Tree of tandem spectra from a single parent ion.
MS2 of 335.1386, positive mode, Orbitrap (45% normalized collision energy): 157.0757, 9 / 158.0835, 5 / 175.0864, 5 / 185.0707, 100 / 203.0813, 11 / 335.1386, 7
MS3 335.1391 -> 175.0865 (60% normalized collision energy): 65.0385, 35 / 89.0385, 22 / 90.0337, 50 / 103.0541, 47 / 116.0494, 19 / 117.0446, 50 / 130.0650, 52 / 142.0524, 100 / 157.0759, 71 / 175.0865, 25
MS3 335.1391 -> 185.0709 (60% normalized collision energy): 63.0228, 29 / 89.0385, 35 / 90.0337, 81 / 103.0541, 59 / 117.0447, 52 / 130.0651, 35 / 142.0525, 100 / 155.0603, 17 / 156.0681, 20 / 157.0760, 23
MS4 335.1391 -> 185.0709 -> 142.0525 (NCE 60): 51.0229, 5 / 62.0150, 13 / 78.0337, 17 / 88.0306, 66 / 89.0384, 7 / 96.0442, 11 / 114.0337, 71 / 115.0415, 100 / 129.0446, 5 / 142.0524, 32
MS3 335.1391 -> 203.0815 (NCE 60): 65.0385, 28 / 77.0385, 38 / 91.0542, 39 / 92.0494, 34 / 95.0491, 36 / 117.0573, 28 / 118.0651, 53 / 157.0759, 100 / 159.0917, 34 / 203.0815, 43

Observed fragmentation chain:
C20H19N2O3+ -(C10H8O2)-> C10H11N2O+
C20H19N2O3+ -(C9H10O2)-> C11H9N2O+ -(C2H3O)-> C9H6N2+
C20H19N2O3+ -(C9H8O)-> C11H11N2O2+
Adduct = [M+H]+
Formula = C20H18N2O3
Smiles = Cc1nc2ccc(C(=O)OCC(=O)c3ccc(C)cc3)cc2nc1C
